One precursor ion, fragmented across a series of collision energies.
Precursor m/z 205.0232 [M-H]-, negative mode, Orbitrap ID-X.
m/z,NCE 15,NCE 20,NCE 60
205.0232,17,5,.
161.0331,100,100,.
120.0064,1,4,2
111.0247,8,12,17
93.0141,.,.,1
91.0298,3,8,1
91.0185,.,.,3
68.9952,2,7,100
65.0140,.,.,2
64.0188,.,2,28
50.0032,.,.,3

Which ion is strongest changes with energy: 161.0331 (C6H4F3N2-) at the low end, 68.9952 (CF3-) at the high end.
Fragmentation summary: 161.0331 C6H4F3N2-; 68.9952 CF3-
So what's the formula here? C7H5F3N2O2
Best-matching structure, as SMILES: Cc1cc(C(=O)O)nc(C(F)(F)F)n1
